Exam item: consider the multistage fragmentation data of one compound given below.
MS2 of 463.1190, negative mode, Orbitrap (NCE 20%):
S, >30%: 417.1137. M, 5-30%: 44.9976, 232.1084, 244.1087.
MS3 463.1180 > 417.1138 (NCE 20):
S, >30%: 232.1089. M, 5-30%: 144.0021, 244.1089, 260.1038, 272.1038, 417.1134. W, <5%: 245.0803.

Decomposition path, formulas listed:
C21H21ClFN4O5- -(CH2O2)-> C20H19ClFN4O3-
How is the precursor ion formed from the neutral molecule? [M+HCOO]-
Write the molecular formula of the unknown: C20H20ClFN4O3
Please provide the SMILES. CNC(=O)CNC(=O)c1cccc(NC2CCN(c3ccc(Cl)c(F)c3)C2=O)c1
